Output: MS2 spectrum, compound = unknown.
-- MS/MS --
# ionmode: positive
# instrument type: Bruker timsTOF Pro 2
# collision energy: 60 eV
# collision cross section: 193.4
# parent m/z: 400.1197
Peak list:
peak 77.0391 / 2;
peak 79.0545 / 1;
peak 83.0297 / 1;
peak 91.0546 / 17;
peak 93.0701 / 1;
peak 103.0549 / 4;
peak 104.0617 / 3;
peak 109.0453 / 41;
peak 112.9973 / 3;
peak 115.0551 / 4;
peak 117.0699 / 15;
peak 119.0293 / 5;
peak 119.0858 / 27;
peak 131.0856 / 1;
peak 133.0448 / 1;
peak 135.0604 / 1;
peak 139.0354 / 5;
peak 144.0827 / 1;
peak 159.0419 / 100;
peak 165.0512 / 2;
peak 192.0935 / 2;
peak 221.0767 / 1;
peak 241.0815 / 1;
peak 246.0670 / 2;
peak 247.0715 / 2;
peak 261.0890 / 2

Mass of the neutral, [M+H]+ basis: 400.1197 - 1.0073 = 399.1124 Da
Taking C19H20F3NO3S from the 158 candidates at 10 ppm (+2.1 ppm error, RDBE 9).
MS2 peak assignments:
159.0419 C8H6F3+, loss of C11H15NO3S
139.0354 C8H5F2+, loss of C11H16FNO3S
119.0858 C9H11+, loss of C10H10F3NO3S
119.0293 C8H4F+, loss of C11H17F2NO3S
117.0699 C9H9+, loss of C10H12F3NO3S
109.0453 C7H6F+, loss of C12H15F2NO3S
91.0546 C7H7+, loss of C12H14F3NO3S; benzyl/tropylium
Fragment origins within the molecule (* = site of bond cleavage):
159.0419 *Cc1ccc(C(F)(F)F)cc1
119.0858 *CCc1ccccc1C
117.0699 *CCc1ccccc1C
91.0546 *c1ccccc1C
These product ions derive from Cc1ccccc1CCNC(=O)CS(=O)(=O)Cc1ccc(C(F)(F)F)cc1, molecular formula C19H20F3NO3S.
